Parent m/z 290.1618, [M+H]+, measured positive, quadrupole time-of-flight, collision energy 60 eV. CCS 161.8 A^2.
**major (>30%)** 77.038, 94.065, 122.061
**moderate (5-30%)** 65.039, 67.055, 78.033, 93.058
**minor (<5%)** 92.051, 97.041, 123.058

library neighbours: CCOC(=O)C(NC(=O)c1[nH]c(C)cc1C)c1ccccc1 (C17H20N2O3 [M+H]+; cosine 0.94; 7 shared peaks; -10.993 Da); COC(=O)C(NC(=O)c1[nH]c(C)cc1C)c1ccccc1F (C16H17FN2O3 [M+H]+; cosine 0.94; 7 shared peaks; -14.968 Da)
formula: C14H19N5O2
precursor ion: C14H20N5O2+
smiles: Cc1ccn(C)c1C(=O)N1CCC(O)(Cn2ccnn2)C1
